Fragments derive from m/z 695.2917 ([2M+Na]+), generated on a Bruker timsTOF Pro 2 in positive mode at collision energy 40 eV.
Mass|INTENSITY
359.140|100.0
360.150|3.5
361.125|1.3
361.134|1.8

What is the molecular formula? C17H24N2O3S
Peak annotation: 359.140 C17H24N2NaO3S+
